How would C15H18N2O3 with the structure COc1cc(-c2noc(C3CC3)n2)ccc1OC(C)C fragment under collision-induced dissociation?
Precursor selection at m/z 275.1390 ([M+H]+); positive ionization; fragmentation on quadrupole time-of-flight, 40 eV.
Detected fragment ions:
Product m/z,rel. int.
133.0401,999
163.0506,922
69.0341,397
165.0663,309
105.0453,296
111.0449,191
123.0444,127
108.0216,85
150.0425,71
148.0281,50
77.0388,38
93.0337,35
